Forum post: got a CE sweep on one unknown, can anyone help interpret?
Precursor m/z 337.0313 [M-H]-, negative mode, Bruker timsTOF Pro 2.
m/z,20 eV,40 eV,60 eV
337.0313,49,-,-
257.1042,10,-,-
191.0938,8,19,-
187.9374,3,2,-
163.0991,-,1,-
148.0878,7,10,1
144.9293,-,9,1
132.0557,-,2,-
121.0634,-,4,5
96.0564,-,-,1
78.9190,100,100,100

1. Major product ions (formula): 191.0938 C9H11N4O-, 78.9190 Br-
2. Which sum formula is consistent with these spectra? C13H15BrN4O2
3. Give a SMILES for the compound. Cc1nc(C2CCCCN2C(=O)c2ccoc2Br)n[nH]1
